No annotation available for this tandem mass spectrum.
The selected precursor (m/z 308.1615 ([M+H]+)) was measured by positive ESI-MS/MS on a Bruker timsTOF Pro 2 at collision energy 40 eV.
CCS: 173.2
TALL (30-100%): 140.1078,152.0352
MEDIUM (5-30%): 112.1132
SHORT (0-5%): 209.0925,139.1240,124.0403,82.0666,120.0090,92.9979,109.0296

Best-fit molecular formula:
C15H21N3O4
Molecular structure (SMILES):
COc1cc(=O)[nH]cc1C(=O)NCC(C)N1CCCCC1=O
Which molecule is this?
4-methoxy-6-oxo-N-[2-(2-oxopiperidin-1-yl)propyl]-1,6-dihydropyridine-3-carboxamide
